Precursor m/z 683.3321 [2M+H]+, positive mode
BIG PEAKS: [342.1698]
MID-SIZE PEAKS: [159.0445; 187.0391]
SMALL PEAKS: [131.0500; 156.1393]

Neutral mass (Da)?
341.1627
What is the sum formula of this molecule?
C20H23NO4
Main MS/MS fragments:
342.1698 C20H24NO4+, 187.0391 C11H7O3+, 159.0445 C10H7O2+
SMILES:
c1cccc2c(=O)oc(C(=O)N3CCC(C4CCOC4)CC3)c(C)c12
MS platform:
Bruker timsTOF Pro 2
Which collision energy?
stepped 20/40/60 eV
Collision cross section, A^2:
261.3
